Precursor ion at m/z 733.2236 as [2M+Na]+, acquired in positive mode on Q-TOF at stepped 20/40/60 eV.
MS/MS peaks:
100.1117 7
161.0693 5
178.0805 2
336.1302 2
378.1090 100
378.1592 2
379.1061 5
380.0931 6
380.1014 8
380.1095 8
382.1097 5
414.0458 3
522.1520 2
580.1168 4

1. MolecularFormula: C17H22ClNO5
2. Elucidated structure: C1(N(CCC(=O)O)C(=O)CCOc2ccc(Cl)cc2)CCOCC1
